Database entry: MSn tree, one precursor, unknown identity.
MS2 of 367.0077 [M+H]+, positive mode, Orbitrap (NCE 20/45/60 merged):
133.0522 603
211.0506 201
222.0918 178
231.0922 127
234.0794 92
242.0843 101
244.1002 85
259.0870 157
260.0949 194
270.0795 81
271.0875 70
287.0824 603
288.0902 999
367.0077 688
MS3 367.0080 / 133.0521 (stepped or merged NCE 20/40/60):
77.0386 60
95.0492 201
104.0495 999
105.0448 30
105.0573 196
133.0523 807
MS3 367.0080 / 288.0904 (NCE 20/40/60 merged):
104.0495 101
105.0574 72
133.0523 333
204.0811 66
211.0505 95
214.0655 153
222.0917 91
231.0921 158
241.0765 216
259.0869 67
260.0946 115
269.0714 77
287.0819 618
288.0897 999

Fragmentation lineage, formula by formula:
C18H12BrN2O2+, minus Br gives C18H12N2O2+
Anyone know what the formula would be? C18H11BrN2O2
Inferred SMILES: N#Cc1c(-c2ccccc2)cc(-c2cc(Br)ccc2O)[nH]c1=O
So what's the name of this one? TCS PIM-1 1
